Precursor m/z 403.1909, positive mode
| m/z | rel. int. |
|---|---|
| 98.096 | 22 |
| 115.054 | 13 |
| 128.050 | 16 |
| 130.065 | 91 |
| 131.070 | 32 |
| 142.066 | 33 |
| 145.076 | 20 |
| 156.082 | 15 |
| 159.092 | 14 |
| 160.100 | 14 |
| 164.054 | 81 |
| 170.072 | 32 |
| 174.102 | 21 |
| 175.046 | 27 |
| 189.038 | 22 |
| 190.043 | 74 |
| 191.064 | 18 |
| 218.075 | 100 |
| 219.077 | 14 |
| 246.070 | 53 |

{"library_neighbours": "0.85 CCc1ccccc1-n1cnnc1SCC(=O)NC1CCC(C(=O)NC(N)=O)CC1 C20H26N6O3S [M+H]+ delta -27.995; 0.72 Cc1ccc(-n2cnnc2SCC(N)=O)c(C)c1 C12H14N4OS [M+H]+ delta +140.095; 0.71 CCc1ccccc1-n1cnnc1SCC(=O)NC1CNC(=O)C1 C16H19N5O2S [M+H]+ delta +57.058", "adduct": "[M+H]+", "neutral_mass": "402.1838", "formula": "C19H26N6O2S", "fragments": "246.070 C12H12N3OS+; 218.075 C11H12N3S+; 190.043 C9H8N3S+; 170.072 C10H8N3+; 98.096 C6H12N+", "smiles": "CCc1ccccc1-n1cnnc1SCC(=O)N1CCCC(CNC(N)=O)C1", "instrument": "Bruker timsTOF Pro 2", "collision_energy": "60 eV", "ccs": "191.4"}
